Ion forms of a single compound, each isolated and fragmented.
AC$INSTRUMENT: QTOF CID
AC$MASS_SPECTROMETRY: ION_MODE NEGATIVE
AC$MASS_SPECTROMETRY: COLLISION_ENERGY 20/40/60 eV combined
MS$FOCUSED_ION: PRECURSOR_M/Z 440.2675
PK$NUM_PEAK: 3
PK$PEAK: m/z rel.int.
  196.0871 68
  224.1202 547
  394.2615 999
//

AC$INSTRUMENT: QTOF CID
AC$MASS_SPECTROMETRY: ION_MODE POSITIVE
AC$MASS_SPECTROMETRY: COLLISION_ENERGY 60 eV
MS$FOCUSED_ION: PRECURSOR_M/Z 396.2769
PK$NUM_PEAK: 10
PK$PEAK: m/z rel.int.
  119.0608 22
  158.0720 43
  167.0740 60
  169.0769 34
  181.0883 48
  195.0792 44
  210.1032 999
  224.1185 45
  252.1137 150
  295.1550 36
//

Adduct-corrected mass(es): 395.2693 from 440.2675 as [M+HCOO]-, 395.2696 from 396.2769 as [M+H]+.
Which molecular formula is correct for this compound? C23H33N5O
Which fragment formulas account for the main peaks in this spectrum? from the [M+HCOO]- precursor, 394.2615 C23H32N5O-; 224.1202 C14H14N3-; 196.0871 C12H10N3-
Structure, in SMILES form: Cc1nc2c3ccccc3nn2c(C)c1CCC(=O)NCCN(C(C)C)C(C)C
